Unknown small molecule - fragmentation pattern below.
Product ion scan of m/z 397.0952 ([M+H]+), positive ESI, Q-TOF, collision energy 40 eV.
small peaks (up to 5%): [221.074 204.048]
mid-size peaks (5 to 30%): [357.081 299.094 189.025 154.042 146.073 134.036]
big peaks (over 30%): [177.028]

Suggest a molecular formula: C17H15F3N4O2S
Groups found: amide; methoxy; benzene ring; pyrazole; thiazole; trifluoromethyl
Structure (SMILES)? COc1ccc(-c2nc(NC(=O)c3cn(C)nc3C(F)(F)F)sc2C)cc1
